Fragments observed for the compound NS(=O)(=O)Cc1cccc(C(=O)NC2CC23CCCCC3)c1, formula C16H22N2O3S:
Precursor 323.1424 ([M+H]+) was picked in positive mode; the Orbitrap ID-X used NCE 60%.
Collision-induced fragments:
+++ (> 30 %) at m/z 118.0410 [C8H6O+] 90.0460 [C7H6+] 134.0598 [C8H8NO+] 67.0539 [C5H7+].
++ (5–30 %) at m/z 198.0218 [C8H8NO3S+] 106.0648 [C7H8N+] 109.1009 [C8H13+] 79.0538 [C6H7+] 117.0700 89.0383 [C7H5+] 81.0695 [C6H9+] 107.0487 [C7H7O+].
+ (≤ 5 %) at m/z 115.0544 135.0436 55.0540 [C4H7+] 65.0382 [C5H5+].
